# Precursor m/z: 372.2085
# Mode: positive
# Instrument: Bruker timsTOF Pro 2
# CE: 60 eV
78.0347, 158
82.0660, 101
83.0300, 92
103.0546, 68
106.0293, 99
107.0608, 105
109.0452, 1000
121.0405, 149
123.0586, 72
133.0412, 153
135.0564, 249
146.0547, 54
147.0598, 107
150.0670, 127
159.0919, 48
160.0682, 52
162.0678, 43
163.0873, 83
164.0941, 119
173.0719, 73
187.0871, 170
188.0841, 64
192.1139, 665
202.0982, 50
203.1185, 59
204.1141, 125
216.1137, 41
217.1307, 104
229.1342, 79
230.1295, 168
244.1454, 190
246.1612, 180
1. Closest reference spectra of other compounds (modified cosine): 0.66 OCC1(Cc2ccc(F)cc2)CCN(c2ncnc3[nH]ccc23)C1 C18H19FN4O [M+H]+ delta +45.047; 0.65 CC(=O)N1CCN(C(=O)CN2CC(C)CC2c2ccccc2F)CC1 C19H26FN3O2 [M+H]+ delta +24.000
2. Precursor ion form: [M+H]+
3. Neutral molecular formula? C21H26FN3O2
4. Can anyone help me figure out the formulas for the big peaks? 187.0871 C11H11N2O+; 164.0941 C9H12N2O+; 147.0598 C10H8F+; 109.0452 C7H6F+; 107.0608 C6H7N2+; 106.0293 C6H4NO+; 103.0546 C8H7+; 82.0660 C5H8N+
5. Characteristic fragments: 109.0452 = fluorobenzyl
6. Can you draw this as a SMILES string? c1(N2CCC(CO)(Cc3ccc(F)cc3)C2)ccc(C(=O)NCCC)cn1
